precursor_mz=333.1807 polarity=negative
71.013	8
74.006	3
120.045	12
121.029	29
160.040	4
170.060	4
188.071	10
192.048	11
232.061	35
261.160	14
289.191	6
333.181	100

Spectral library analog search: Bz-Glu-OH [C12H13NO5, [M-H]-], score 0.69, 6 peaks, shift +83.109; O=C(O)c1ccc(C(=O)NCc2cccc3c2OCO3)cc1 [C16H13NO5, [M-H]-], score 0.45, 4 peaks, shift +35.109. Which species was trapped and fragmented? [M-H]-. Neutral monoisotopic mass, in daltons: 334.1893. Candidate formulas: C9H25F3N8S (+1.4 ppm), C16H28F2N2OS (-3.2 ppm), C18H26N2O4 (-3.8 ppm), C21H28ClF (+4.8 ppm); 13 CHNOPSFCl formulas within 5 ppm. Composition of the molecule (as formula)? C18H26N2O4. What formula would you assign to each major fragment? 261.160 C15H21N2O2-, 232.061 C12H10NO4-, 188.071 C11H10NO2-, 120.045 C7H6NO-, 71.013 C3H3O2-. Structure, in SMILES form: CCCN(CCC)C(=O)C(CCC(=O)O)NC(=O)c1ccccc1. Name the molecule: proglumide. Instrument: Orbitrap ID-X. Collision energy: NCE 20%.
